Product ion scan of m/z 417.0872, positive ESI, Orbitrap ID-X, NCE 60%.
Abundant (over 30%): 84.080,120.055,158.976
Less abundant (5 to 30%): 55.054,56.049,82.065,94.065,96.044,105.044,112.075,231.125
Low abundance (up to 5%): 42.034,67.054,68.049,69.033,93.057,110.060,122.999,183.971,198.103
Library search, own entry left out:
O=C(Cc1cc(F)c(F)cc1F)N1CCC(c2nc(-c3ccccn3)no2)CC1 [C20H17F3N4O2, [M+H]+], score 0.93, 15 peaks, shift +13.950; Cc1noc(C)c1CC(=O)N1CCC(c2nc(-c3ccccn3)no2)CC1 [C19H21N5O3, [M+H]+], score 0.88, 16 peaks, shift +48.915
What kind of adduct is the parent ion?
[M+H]+
Which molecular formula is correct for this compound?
C20H18Cl2N4O2
Candidate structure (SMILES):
O=C(Cc1ccc(Cl)c(Cl)c1)N1CCC(c2nc(-c3ccccn3)no2)CC1
